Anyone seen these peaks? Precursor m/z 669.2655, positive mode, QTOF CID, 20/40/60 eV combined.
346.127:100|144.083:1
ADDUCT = [2M+Na]+
FORMULA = C17H17N5O2
GROUPS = amide; benzene ring
SMILES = CC(NC(=O)c1cc(C2CC2)on1)c1ccc(-n2ccnn2)cc1
